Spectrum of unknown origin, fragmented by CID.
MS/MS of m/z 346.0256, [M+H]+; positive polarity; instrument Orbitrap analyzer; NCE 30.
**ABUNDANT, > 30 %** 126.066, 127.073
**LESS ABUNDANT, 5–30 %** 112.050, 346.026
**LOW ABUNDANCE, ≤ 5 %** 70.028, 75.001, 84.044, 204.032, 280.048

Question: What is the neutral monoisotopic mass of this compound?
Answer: 345.0186
Question: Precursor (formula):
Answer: C12H13ClN3O5S+
Question: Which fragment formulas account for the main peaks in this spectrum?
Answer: 127.073 C5H9N3O+; 126.066 C5H8N3O+; 112.050 C4H6N3O+
Question: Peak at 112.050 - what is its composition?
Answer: C4H6N3O+
Question: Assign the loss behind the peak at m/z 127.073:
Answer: C7H4ClO4S
Question: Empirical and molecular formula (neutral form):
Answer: C12H12ClN3O5S
Question: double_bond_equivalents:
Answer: 8
Question: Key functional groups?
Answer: carboxylic acid, methoxy, sulfonamide, benzene ring, pyrazole, aryl chloride
Question: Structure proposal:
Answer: O=S(=O)(Nc1cc(OC)n(C)n1)c1ccc(C(=O)O)c(Cl)c1
Question: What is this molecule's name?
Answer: 2-chloro-4-[(5-methoxy-1-methyl-1H-pyrazol-3-yl)sulfamoyl]benzoic acid
